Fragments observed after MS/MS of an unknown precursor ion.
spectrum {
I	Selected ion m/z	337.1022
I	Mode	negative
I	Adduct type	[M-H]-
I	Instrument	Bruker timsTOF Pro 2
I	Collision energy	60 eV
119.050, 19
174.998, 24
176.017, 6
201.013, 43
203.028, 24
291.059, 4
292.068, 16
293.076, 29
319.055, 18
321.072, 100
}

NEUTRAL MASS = 338.1089
FORMULA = C19H18N2O2S
RDBE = 12
SMILES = CC(C)c1nc2ccc(NC(=O)c3ccc4c(c3)COC4)cc2s1
